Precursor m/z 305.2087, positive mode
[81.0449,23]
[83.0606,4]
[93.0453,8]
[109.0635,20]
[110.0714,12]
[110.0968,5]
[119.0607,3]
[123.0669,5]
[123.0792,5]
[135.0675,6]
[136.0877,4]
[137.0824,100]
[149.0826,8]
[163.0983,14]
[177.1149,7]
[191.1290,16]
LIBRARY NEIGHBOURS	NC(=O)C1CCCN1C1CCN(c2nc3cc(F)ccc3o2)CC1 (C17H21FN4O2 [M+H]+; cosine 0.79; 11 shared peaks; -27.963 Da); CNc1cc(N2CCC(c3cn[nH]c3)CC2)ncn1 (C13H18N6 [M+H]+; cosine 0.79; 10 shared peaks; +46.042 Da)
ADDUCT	[M+H]+
CANDIDATE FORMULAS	C17H27F3O (+0.1 ppm), C15H24N6O (+0.9 ppm), C12H25FN6O2 (-2.9 ppm), C20H26F2 (+3.8 ppm), C17H33ClS (+7.5 ppm); 13 CHNOPSFCl formulas within 10 ppm
FORMULA	C15H24N6O
RDBE	7
GROUPS	amide; tertiary amine; piperidine; pyrrolidine; pyrimidine
NAME	1-{1-[6-(methylamino)pyrimidin-4-yl]piperidin-4-yl}pyrrolidine-2-carboxamide
SMILES	CNc1cc(N2CCC(N3CCCC3C(N)=O)CC2)ncn1
INSTRUMENT	Bruker timsTOF Pro 2
COLLISION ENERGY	60 eV
CCS	173.4
